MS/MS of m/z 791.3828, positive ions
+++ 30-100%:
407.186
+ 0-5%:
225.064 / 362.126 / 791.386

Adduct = [2M+Na]+
Neutral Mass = 384.1962
Formula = C21H25FN4O2
Instrument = Bruker timsTOF Pro 2
Collision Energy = stepped 20/40/60 eV
Ccs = 275.8
